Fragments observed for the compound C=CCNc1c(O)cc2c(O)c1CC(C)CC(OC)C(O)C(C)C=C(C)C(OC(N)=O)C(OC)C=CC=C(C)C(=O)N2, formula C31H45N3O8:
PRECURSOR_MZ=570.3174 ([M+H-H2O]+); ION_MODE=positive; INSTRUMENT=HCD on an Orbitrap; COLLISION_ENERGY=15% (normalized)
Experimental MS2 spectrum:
260.1282 135
436.2382 239
445.2494 235
459.2672 104
468.2620 355
477.2759 894
486.2737 1000
509.3027 693
570.3200 102
